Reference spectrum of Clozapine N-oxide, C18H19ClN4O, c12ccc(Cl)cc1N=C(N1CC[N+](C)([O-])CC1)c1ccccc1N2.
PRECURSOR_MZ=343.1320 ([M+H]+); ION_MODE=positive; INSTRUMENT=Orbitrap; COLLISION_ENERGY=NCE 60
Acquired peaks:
44.0495 5 C2H6N+
56.0495 11 C3H6N+
70.0651 4 C4H8N+
74.0600 8 C3H8NO+
82.0651 11 C5H8N+
99.0917 5 C5H11N2+
181.0763 12 C12H9N2+
192.0685 100 C13H8N2+
200.0263 5 C12H7ClN+
208.0874 11 C13H10N3+
209.0713 5
210.0790 5 C10H13ClN3+
215.0376 11 C12H8ClN2+
227.0376 38 C13H8ClN2+
239.0375 11 C14H8ClN2+
240.0452 5
243.0562 35
244.0642 5 C13H11ClN3+
256.0640 15 C14H11ClN3+
296.0954 5 C17H15ClN3+
